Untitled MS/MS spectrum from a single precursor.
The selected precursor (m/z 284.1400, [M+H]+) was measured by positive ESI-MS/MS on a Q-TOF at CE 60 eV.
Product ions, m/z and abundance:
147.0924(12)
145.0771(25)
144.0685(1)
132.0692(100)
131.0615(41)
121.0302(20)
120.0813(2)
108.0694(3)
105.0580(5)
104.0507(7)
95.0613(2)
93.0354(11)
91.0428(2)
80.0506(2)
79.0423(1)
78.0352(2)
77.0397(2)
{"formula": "C16H17N3O2", "smiles": "c1ccc(O)c(C(=O)NC(c2nccc(C)n2)C2CC2)c1"}
